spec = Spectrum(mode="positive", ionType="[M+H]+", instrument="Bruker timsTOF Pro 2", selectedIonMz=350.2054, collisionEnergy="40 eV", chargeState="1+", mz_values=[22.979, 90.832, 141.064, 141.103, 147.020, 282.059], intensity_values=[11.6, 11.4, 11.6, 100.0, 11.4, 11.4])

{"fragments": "141.103 C7H13N2O+", "formula": "C16H26F3N3O2", "groups": "amide; secondary amine; piperidine; trifluoromethyl", "name": "N-(4-{[1-acetyl-6-(trifluoromethyl)piperidin-3-yl]amino}cyclohexyl)acetamide", "smiles": "C(C)(=O)N1CC(NC2CCC(NC(C)=O)CC2)CCC1C(F)(F)F"}
